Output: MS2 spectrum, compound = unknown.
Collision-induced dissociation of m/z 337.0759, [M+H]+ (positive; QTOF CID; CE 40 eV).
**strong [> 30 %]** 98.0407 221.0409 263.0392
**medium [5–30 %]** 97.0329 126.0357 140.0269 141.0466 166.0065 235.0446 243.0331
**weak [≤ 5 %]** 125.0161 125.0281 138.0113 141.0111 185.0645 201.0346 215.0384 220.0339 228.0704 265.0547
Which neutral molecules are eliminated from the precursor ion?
C3H6O2 (C3H6O2 (methyl acetate or propionic acid)) to 263.0392
Which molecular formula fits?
C16H14ClFN2O3
Give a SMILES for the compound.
CCOC(=O)C(NC(=O)c1ccncc1F)c1ccc(Cl)cc1
